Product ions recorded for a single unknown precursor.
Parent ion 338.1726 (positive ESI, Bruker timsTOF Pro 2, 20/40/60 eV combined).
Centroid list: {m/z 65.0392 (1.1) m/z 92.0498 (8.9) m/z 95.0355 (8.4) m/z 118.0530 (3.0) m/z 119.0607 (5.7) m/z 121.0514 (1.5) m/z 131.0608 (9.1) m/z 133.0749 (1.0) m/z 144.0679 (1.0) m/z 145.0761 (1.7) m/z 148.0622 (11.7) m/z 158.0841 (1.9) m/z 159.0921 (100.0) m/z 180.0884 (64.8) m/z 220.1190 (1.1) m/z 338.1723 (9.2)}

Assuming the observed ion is [M+H]+, M is 338.1726 - 1.0073 = 337.1653 Da.
Considering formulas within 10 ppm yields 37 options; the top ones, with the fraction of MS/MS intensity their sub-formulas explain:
C17H19N7O +0.6 ppm, 99%
C14H20FN7O2 -2.8 ppm, 99%
C15H24N5O2P -4.3 ppm, 99%
Fragment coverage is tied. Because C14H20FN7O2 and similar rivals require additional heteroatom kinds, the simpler C17H19N7O is chosen (+0.6 ppm; RDBE 12).
Identify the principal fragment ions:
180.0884 C7H10N5O+, loss of C10H10N2
159.0921 C10H11N2+, loss of C7H9N5O
148.0622 C6H6N5+, loss of C11H14N2O
131.0608 C8H7N2+, loss of C9H13N5O
119.0607 C7H7N2+, loss of C10H13N5O
Rough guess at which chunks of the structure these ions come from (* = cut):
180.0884 *Nc1cc(COC)nc2ncnn12
159.0921 *C(CC)c1nc2ccccc2[nH]1
148.0622 *Cc1cc(N*)n2ncnc2n1
131.0608 *C(*)c1nc2ccccc2[nH]1
Which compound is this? N-[1-(1H-1,3-benzodiazol-2-yl)propyl]-5-(methoxymethyl)-[1,2,4]triazolo[1,5-a]pyrimidin-7-amine, C17H19N7O, SMILES CCC(Nc1cc(COC)nc2ncnn12)c1nc2ccccc2[nH]1.
